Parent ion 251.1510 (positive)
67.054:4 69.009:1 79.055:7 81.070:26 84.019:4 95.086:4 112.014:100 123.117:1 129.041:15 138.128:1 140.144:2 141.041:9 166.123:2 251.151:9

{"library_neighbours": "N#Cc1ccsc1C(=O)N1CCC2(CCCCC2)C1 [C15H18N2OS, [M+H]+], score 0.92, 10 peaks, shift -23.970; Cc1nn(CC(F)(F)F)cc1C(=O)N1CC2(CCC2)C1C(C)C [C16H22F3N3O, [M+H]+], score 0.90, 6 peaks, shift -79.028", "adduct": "[M+H]+", "candidate_formulas": "C9H19FN4O3 (-1.6 ppm), C12H18N4O2 (+3.0 ppm), C10H23N2O3P (-3.6 ppm), C7H19ClN8 (+6.4 ppm); 7 CHNOPSFCl formulas within 10 ppm", "formula": "C12H18N4O2", "fragments": "129.041 C3H5N4O2+, 112.014 C3H2N3O2+, 81.070 C6H9+", "rdbe": "6", "smiles": "C1N(C(=O)c2nc(=O)[nH][nH]2)CCC12CCCCC2", "instrument": "Bruker timsTOF Pro 2", "collision_energy": "40 eV", "ccs": "157.9"}
